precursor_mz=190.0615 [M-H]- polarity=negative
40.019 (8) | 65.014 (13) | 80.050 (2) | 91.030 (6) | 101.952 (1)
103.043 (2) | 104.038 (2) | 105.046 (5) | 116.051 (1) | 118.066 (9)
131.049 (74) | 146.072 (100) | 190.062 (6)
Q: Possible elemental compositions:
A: C9H9N3O2 (-3.7 ppm)
Q: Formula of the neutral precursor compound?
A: C9H9N3O2
Q: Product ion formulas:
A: 146.072 C8H8N3-, 131.049 C7H5N3-, 65.014 C3HN2-
Q: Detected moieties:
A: carboxylic acid, pyrazole
Q: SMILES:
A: Cn1ccc(-c2cc(C(=O)O)[nH]n2)c1
Q: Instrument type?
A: Orbitrap ID-X, MSn scans merged into one pseudo-MS2
Q: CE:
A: NCE 15/20/40/60 merged
